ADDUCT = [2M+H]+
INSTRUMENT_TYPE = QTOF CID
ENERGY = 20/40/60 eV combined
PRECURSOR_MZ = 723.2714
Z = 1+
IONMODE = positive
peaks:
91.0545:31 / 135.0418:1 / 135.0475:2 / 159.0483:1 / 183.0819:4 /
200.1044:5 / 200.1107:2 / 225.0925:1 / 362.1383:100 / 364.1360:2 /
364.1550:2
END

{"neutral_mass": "361.1314", "formula": "C22H19NO4", "fragments": "362.1383 C22H20NO4+; 183.0819 C13H11O+; 91.0545 C7H7+", "diagnostic_ions": "91.0545 = benzyl/tropylium", "groups": "amide, benzene ring", "smiles": "O=C(Nc1ccc(OCc2ccccc2)cc1)C1COc2ccccc2O1", "name": "N-[4-(benzyloxy)phenyl]-2,3-dihydro-1,4-benzodioxine-2-carboxamide"}
